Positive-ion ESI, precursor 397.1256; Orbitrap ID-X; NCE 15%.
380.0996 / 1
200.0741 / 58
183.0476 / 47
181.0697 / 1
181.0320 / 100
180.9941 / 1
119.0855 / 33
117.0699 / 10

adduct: [M+NH4]+
formula: C18H21NO4S2
smiles: O=S1(=O)Cc2ccccc2C(NS(=O)(=O)CCc2ccc(C)cc2)C1
